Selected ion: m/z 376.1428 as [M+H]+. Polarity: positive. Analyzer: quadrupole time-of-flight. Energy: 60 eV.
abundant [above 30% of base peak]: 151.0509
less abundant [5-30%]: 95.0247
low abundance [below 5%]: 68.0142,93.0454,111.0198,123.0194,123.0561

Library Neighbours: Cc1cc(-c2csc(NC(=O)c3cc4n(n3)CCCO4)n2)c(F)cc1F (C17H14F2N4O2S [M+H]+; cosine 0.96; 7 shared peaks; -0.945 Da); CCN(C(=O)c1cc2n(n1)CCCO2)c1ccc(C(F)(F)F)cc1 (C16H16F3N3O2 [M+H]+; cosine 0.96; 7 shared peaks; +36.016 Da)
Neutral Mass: 375.1350
Candidate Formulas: C19H22ClN3O3 (+1.5 ppm), C15H26ClF3NO2P (+3.6 ppm), C10H27ClN7O2PS (-4.8 ppm), C11H27Cl2N7OS (-5.2 ppm); 99 CHNOPSFCl formulas within 10 ppm
Formula: C19H22ClN3O3
Groups: amide; benzene ring; morpholine; pyrazole; aryl chloride
Smiles: CC1(C)COC(c2ccccc2Cl)CN1C(=O)c1cc2n(n1)CCCO2
